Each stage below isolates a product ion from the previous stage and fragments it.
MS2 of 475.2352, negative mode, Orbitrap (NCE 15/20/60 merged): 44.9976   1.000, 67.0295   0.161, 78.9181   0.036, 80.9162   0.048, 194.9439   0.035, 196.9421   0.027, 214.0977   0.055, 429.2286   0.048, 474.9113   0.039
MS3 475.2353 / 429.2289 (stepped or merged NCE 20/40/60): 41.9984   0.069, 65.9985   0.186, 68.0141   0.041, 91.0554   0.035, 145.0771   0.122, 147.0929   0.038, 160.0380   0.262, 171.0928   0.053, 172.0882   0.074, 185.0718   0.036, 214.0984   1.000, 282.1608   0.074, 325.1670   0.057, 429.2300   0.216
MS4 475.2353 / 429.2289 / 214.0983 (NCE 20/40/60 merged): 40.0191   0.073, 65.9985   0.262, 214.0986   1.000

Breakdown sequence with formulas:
C27H31N4O4-, minus CH2O2 gives C26H29N4O2-, minus C14H17NO gives C12H12N3O-
Adduct: [M+HCOO]-
Formula: C26H30N4O2
Smiles: Cc1cc(C)cc(Oc2cc(N3CCC(C(=O)NCCc4ccccc4)CC3)ncn2)c1
Name: 1-[6-(3,5-dimethylphenoxy)pyrimidin-4-yl]-N-(2-phenylethyl)piperidine-4-carboxamide
